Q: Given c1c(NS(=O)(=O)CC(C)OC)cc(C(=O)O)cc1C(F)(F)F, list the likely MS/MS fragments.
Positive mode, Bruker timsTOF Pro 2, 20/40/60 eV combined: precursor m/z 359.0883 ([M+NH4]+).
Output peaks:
# m/z|RA|assignment
78.986|47|CH3O2S+
137.027|110|C4H9O3S+
140.031|45|C7H4F2N+
149.061|20|
160.038|290|C7H5F3N+
188.032|999|C8H5F3NO+
206.043|143|
CCS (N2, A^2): 178.0
